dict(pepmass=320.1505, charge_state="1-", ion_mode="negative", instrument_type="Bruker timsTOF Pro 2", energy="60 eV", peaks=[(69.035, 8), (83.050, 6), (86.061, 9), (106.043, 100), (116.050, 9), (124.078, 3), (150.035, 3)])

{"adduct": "[M-H]-", "candidate_formulas": "C17H23NO5 (+0.5 ppm), C10H20F5N5O (-3.2 ppm), C17H24ClN3O (-9.4 ppm); 26 CHNOPSFCl formulas within 10 ppm", "formula": "C17H23NO5", "fragments": "116.050 C8H6N-; 106.043 C7H6O-; 86.061 C4H8NO-; 83.050 C5H7O-; 69.035 C4H5O-", "groups": "carboxylic acid; amide; alcohol; methoxy; benzene ring", "smiles": "COc1cc(C(=O)O)ccc1CCNC(=O)C1CCC(O)CC1"}
